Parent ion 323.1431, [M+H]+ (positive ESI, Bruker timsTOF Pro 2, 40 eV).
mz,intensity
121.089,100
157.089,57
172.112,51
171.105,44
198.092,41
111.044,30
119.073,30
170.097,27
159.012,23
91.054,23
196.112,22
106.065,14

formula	C16H22N2O3S
name	N-{5-[(dimethylamino)methyl]-2-methylphenyl}-2,5-dimethylfuran-3-sulfonamide
smiles	Cc1cc(S(=O)(=O)Nc2cc(CN(C)C)ccc2C)c(C)o1
